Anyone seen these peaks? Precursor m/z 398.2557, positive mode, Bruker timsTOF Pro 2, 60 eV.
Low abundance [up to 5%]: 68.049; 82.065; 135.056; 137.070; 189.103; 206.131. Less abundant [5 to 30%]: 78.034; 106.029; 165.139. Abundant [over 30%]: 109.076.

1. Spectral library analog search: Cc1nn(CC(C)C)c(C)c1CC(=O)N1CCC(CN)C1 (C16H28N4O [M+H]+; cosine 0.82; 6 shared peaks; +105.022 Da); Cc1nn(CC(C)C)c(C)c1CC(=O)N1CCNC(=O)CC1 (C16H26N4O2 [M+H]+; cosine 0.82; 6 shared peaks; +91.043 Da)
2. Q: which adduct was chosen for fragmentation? [M+H]+
3. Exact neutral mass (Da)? 397.2478
4. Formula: C22H31N5O2
5. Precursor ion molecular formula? C22H32N5O2+
6. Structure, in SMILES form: Cc1nn(CC(C)C)c(C)c1CC(=O)NC1CCN(C(=O)c2ccncc2)CC1
